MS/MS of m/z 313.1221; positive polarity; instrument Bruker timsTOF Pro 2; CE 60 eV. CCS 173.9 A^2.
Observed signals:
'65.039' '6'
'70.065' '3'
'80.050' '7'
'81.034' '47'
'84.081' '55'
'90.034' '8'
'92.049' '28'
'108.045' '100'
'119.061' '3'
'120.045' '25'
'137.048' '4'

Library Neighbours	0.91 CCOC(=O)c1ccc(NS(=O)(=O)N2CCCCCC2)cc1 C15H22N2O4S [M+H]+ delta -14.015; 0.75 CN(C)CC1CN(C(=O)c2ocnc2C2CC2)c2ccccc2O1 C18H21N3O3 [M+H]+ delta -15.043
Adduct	[M+H]+
Candidate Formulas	C14H20N2O4S (+1.4 ppm), C11H18F6O3 (-3.8 ppm), C9H21ClN6O2S (+4.2 ppm), C10H19F2N4O3P (-4.7 ppm); 50 CHNOPSFCl formulas within 10 ppm
Formula	C14H20N2O4S
Fragments	120.045 C7H6NO+, 108.045 C6H6NO+, 92.049 C6H6N+, 90.034 C6H4N+, 84.081 C5H10N+
Rdbe	6
Smiles	CCOC(=O)c1ccc(NS(=O)(=O)N2CCCCC2)cc1
